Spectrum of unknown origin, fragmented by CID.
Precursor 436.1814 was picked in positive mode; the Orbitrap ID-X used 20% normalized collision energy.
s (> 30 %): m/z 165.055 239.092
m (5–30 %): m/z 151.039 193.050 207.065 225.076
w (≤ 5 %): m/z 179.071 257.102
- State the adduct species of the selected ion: [M+NH4]+
- Which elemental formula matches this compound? C18H26O11
- Biosynthetic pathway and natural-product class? Terpenoids > Monoterpenoids > Secoiridoid monoterpenoids
- Structure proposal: CC=C1C(OC2OC(CO)C(O)C(O)C2O)OC=C(C(=O)OC)C1CC(=O)OC
- Identified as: oleoside dimethyl ester
- The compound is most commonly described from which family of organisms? Oleaceae
